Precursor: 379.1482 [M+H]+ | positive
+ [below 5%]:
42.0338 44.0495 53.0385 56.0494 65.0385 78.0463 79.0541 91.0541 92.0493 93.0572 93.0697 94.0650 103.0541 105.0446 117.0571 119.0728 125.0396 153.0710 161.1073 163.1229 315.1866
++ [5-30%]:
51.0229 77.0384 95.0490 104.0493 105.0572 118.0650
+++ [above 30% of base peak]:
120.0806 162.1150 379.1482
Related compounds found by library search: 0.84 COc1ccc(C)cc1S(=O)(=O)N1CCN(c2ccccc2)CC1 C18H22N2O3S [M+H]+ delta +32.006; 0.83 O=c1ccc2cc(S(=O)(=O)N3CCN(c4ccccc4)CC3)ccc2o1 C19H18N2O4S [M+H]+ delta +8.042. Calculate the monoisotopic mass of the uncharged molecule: 378.1413. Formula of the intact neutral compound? C19H23FN2O3S. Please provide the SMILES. O=S(=O)(CCCOc1ccc(F)cc1)N1CCN(c2ccccc2)CC1. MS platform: Orbitrap ID-X, MSn scans merged into one pseudo-MS2. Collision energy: stepped or merged NCE 20/30/40/60.
